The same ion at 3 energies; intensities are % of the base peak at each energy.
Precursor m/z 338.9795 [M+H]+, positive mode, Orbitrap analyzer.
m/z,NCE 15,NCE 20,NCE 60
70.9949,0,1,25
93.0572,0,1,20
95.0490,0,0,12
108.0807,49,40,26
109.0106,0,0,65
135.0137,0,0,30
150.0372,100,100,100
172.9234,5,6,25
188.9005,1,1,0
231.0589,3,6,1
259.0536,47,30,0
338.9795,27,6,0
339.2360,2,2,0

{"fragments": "259.0536 C13H11N2O2S+; 172.9234 C5H2BrO2+; 150.0372 C8H8NS+; 135.0137 C7H5NS+; 108.0807 C7H10N+; 93.0572 C6H7N+", "formula": "C13H11BrN2O2S", "smiles": "CN(C(=S)NC(=O)c1ccc(Br)o1)c1ccccc1"}
